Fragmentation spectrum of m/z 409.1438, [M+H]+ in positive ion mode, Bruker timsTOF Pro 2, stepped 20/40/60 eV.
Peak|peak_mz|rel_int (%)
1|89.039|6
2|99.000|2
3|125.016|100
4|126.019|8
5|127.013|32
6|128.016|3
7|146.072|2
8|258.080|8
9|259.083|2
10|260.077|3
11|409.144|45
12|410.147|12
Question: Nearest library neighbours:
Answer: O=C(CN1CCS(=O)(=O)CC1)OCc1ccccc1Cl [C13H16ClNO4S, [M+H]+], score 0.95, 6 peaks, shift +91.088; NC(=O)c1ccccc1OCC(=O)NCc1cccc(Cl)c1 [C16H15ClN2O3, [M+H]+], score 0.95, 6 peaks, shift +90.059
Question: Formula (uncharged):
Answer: C22H21ClN4O2
Question: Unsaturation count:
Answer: 14
Question: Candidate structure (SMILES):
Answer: Cc1noc(C)c1CCC(=O)Nc1nc2ccccc2n1Cc1ccc(Cl)cc1
Question: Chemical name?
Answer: N-{1-[(4-chlorophenyl)methyl]-1H-1,3-benzodiazol-2-yl}-3-(3,5-dimethyl-1,2-oxazol-4-yl)propanamide
